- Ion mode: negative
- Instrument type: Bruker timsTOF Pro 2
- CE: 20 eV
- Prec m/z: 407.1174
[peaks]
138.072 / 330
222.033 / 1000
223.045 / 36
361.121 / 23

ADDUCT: [M+HCOO]-
FORMULA: C19H20ClFN2O2
SMILES: CCN(C(=O)CCCNC(=O)c1ccc(Cl)cc1)c1ccc(F)cc1
